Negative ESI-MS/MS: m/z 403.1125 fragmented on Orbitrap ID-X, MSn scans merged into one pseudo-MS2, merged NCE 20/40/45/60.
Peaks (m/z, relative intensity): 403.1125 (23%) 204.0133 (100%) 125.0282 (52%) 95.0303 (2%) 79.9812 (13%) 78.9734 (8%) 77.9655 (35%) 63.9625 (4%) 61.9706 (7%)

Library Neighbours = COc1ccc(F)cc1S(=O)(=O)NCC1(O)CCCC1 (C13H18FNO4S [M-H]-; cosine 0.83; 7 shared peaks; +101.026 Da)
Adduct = [M-H]-
Candidate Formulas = C21H22F2N2S2 (+1.3 ppm), C13H18F2N8O3S (+1.8 ppm), C20H21FN2O4S (-2.1 ppm); 93 CHNOPSFCl formulas within 5 ppm
Formula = C20H21FN2O4S
Groups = amide, methoxy, sulfonamide, benzene ring, piperidine, pyrrolidine, aryl fluoride
Smiles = COc1ccc(F)cc1S(=O)(=O)N1CC2CC(NC(=O)c3ccccc3)C1C2
